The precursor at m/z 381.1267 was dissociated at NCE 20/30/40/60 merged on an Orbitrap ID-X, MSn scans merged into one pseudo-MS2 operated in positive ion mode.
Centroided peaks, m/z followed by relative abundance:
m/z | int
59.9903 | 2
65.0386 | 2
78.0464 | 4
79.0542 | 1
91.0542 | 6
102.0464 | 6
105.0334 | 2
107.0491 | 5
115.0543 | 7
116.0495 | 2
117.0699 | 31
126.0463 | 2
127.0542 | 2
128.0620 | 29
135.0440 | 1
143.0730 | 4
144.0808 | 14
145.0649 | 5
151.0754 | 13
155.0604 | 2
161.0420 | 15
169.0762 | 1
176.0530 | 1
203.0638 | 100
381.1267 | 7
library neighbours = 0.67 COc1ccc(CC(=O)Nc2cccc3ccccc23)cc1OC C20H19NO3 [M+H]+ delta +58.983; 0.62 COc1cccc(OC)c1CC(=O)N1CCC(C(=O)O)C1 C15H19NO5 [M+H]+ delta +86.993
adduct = [M+H]+
candidate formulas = C21H20N2O3S (-0.1 ppm), C11H24ClF2N4O4P (+0.7 ppm), C17H24F3O2PS (+2.0 ppm), C20H25ClO3S (-4.9 ppm); 72 CHNOPSFCl formulas within 5 ppm
formula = C21H20N2O3S
fragments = 203.0638 C11H11N2S+, 151.0754 C9H11O2+, 102.0464 C8H6+
rdbe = 13
class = Organoheterocyclic compounds / Naphthothiazoles
smiles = COc1ccc(CC(=O)Nc2nc3c(s2)CCc2ccccc2-3)cc1OC
